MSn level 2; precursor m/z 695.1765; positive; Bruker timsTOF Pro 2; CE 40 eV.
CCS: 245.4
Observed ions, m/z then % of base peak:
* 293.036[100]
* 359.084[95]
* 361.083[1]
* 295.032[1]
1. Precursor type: [2M+Na]+
2. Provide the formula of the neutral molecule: C19H16N2O2S
